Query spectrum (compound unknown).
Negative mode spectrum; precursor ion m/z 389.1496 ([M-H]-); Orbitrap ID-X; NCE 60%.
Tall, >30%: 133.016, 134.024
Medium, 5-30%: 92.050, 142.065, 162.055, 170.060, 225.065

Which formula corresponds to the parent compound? C23H22N2O4. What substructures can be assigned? carboxylic acid; aniline nitrogen; benzene ring. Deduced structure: CCOc1cc(C=NNc2ccccc2C(=O)O)ccc1OCc1ccccc1. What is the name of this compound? 2-{2-[4-(benzyloxy)-3-ethoxybenzylidene]hydrazino}benzoic acid.
